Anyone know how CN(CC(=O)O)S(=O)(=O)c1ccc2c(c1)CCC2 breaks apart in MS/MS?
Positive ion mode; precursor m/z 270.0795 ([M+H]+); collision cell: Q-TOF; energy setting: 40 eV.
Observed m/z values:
{"mz_values": [91.0548, 115.0548, 116.0623, 117.0701, 181.0308], "intensity_values": [26, 80, 5, 100, 2], "annotation": ["C7H7+", "C9H7+", "C9H8+", "C9H9+", "C9H9O2S+"]}
